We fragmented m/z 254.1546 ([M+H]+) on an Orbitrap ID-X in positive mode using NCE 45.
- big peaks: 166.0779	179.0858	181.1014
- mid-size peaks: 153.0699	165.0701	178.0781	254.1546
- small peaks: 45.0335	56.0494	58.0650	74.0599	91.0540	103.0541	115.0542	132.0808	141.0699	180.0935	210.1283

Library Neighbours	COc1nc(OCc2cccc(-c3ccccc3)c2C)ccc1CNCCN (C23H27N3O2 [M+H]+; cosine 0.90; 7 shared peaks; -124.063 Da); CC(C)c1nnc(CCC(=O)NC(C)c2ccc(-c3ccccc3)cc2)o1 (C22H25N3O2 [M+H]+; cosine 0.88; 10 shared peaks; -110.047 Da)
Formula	C17H19NO
Smiles	CN1CCOC(c2ccccc2)c2ccccc2C1
Name	Nefopam
